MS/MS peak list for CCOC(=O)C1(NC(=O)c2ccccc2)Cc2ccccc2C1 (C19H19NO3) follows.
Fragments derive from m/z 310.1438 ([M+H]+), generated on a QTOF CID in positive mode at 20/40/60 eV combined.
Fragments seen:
strong (>30%): 77.0386 105.0338 236.1079
weak (<5%): 264.1027
Collision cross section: 170.0
